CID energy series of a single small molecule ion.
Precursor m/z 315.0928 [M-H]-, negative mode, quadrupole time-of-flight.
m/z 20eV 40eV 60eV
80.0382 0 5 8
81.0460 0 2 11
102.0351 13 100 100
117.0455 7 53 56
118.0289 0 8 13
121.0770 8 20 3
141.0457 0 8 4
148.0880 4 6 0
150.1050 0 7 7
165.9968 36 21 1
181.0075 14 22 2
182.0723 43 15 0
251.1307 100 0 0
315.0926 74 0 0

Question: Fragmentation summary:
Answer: 181.0075 C7H5N2O2S-; 165.9968 C7H4NO2S-; 121.0770 C7H9N2-; 117.0455 C7H5N2-; 102.0351 C7H4N-; 81.0460 C4H5N2-
Question: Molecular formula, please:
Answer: C15H16N4O2S
Question: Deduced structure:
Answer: N#Cc1ccccc1S(=O)(=O)N1CCCC(c2ccn[nH]2)C1
